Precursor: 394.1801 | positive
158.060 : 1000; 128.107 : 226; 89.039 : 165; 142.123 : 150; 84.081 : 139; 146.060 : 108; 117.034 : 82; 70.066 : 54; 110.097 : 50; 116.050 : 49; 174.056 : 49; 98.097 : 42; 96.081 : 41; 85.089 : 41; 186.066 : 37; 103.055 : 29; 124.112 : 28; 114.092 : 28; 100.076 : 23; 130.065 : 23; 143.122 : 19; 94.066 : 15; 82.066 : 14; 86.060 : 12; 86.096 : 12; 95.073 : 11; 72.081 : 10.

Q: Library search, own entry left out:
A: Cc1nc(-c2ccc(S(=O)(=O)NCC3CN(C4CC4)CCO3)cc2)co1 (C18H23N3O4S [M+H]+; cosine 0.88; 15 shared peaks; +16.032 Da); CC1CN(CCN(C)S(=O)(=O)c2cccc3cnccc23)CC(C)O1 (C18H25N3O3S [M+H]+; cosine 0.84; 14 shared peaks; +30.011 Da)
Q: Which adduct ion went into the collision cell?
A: [M+H]+
Q: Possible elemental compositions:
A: C19H27N3O4S (+1.5 ppm), C22H24ClN5 (+2.0 ppm), C24H24FNO3 (-3.0 ppm), C15H31F3NO3PS (+3.5 ppm), C11H28FN5O7S (+8.8 ppm); 91 CHNOPSFCl formulas within 10 ppm
Q: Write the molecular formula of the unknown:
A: C19H27N3O4S
Q: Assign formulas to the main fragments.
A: 158.060 C10H8NO+; 146.060 C9H8NO+; 142.123 C8H16NO+; 128.107 C7H14NO+; 116.050 C8H6N+; 110.097 C7H12N+; 84.081 C5H10N+; 70.066 C4H8N+
Q: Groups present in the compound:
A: tertiary amine, sulfonamide, benzene ring, morpholine
Q: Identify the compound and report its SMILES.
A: Cc1nc(-c2ccc(S(=O)(=O)N(C)CCN3CC(C)OC(C)C3)cc2)co1
Q: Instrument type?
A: Bruker timsTOF Pro 2
Q: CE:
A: 60 eV
Q: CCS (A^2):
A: 198.2
